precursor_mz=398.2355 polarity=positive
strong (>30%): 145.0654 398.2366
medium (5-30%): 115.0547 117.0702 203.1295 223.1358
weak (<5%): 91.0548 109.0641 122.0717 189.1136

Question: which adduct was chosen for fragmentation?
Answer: [M+H]+
Question: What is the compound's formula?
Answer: C22H28FN5O
Question: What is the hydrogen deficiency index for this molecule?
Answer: 11
Question: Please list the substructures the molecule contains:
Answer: amide, benzene ring, pyrrolidine, pyrimidine
Question: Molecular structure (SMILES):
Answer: CN(CC1CC(F)CN1c1ccnc(N(C)C)n1)C(=O)c1ccc2c(c1)CCC2
Question: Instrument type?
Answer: Bruker timsTOF Pro 2
Question: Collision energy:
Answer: stepped 20/40/60 eV
Question: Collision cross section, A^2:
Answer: 206.8
